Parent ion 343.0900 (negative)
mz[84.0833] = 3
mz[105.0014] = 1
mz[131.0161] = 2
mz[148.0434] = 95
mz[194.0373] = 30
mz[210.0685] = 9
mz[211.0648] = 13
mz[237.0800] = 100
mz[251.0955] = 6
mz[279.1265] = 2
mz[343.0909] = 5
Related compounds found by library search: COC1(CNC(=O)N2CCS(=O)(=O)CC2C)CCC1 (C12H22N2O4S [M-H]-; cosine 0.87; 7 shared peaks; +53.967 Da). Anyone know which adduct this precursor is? [M-H]-. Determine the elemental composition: C15H21ClN2O3S. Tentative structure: CC1CS(=O)(=O)CCN1C(=O)NCCCc1cccc(Cl)c1. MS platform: Bruker timsTOF Pro 2. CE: 20 eV. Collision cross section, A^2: 180.8.
